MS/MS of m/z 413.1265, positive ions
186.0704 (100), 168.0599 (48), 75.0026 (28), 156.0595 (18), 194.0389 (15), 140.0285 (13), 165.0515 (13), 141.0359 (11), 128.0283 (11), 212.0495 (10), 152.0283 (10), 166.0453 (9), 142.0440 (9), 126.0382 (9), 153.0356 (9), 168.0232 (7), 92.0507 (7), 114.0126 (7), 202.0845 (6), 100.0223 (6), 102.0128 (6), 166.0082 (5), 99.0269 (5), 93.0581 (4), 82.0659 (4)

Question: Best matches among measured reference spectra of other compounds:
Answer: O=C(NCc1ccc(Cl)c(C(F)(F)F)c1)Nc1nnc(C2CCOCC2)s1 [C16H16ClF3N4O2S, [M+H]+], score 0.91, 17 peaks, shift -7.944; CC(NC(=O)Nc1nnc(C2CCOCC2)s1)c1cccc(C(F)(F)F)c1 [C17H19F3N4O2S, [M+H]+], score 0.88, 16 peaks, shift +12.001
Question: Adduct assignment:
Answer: [M+H]+
Question: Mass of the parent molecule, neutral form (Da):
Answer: 412.1181
Question: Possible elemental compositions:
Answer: C18H19F3N4O2S (+2.8 ppm), C15H23F2N2O7P (-4.5 ppm), C12H18F2N6O8 (+9.2 ppm); 217 CHNOPSFCl formulas within 10 ppm
Question: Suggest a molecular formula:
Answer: C18H19F3N4O2S
Question: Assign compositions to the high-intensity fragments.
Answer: 202.0845 C10H11F3N+, 165.0515 C10H7F2+, 156.0595 C6H10N3S+
Question: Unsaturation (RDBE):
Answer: 10
Question: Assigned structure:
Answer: O=C(Nc1nnc(C2CCOCC2)s1)NC1(c2ccc(C(F)(F)F)cc2)CC1
Question: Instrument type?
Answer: Bruker timsTOF Pro 2
Question: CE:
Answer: 60 eV
Question: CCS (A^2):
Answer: 197.5
